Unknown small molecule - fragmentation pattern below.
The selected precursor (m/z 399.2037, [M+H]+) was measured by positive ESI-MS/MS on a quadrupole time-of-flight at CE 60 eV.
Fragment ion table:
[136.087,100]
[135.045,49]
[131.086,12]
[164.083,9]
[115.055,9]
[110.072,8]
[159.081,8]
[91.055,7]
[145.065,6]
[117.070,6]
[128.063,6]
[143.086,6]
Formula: C21H26N4O4
Groups: amide; benzene ring
Name: N-{[4-(1,3-dioxaindan-5-yl)oxan-4-yl]methyl}-3-methyl-5H,6H,7H,8H-[1,2,4]triazolo[4,3-a]pyridine-6-carboxamide
Smiles: Cc1nnc2n1CC(C(=O)NCC1(c3ccc4c(c3)OCO4)CCOCC1)CC2
